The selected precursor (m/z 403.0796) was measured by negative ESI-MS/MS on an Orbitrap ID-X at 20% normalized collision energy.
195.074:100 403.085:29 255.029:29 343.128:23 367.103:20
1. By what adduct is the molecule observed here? [M+Cl]-
2. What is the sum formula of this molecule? C17H25BrN2O2
3. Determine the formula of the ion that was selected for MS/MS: C17H25BrClN2O2-
4. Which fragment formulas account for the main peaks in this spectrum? 367.103 C17H24BrN2O2-
5. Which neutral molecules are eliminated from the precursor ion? ClH (hydrogen chloride) to 367.103
6. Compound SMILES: Cc1cc(NC(=O)C(C)N2CCCC(C(C)O)C2)ccc1Br
